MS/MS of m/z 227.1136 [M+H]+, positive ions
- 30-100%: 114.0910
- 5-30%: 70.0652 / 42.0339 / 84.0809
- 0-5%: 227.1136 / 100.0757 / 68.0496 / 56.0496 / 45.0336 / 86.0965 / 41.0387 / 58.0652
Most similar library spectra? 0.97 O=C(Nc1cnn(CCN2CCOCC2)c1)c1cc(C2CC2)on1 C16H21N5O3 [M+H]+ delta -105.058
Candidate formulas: C7H16F2N4S (-0.2 ppm), C9H14N4O3 (-1.2 ppm), C8H18O7 (+4.7 ppm)
Formula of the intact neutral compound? C9H14N4O3
Chemical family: Organoheterocyclic compounds > Azoles > Imidazoles
Annotated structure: O=[N+]([O-])c1cncn1CCN1CCOCC1
Proposed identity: Nimorazole
Which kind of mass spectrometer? Orbitrap ID-X
Collision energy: NCE 15/20/60 merged
